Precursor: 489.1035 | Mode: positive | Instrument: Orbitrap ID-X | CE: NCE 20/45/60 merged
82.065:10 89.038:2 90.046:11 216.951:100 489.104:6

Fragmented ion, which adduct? [M+H]+
Enter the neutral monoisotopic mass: 488.0961
From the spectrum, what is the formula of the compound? C23H25IN2O2
Name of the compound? mAChR-IN-1
Write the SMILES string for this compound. O=C1CCC(c2ccccc2)(C2CCN(Cc3ccc(I)cc3)CC2)C(=O)N1
